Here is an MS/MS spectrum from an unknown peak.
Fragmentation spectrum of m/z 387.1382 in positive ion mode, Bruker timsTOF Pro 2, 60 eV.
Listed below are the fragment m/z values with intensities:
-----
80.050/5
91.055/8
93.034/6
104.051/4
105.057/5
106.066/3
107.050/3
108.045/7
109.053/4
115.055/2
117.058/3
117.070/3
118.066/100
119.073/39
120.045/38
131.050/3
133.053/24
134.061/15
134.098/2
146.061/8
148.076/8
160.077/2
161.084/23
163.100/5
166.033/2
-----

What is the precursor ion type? [M+H]+. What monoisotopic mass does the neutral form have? 386.1300. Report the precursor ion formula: C20H23N2O4S+. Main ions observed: 120.045 C7H6NO+; 119.073 C8H9N+; 118.066 C8H8N+. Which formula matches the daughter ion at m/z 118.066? C8H8N+. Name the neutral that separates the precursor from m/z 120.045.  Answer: C13H17NO3S. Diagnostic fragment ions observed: 91.055 = benzyl/tropylium. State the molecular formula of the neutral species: C20H22N2O4S. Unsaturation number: 11. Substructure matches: amide; aniline nitrogen; sulfonamide; benzene ring. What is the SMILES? C1Cc2cc(S(=O)(=O)N3CC(CC)Oc4ccccc43)ccc2N1C(C)=O. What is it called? 1-{5-[(2-ethyl-3,4-dihydro-2H-1,4-benzoxazin-4-yl)sulfonyl]-2,3-dihydro-1H-indol-1-yl}ethan-1-one.
